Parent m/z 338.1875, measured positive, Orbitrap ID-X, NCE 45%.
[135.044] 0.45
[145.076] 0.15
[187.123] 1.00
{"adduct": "[M+H]+", "formula": "C20H23N3O2", "precursor_ion": "C20H24N3O2+", "fragments": "187.123 C12H15N2+; 145.076 C9H9N2+; 135.044 C8H7O2+", "diagnostic_ions": "135.044 = methylenedioxybenzyl or methoxybenzoyl", "groups": "amide; methoxy; benzene ring; imidazole", "smiles": "CCCn1c(CCNC(=O)c2ccccc2OC)nc2ccccc21"}
